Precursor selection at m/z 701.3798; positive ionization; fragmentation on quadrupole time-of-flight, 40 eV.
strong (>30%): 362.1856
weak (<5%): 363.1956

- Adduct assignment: [2M+Na]+
- Proposed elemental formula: C20H25N3O2
